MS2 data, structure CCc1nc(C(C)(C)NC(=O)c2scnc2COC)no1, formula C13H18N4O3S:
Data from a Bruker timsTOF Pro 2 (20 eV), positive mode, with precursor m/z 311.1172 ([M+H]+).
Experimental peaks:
strong (>30%): 139.0869 [C7H11N2O+] 156.0117 [C6H6NO2S+] 279.0911 [C12H15N4O2S+] 141.0120 [C5H5N2OS+]
medium (5-30%): 223.0650 [C9H11N4OS+] 311.1183 [C13H19N4O3S+] 181.0433 [C8H9N2OS+] 83.0605 [C4H7N2+]
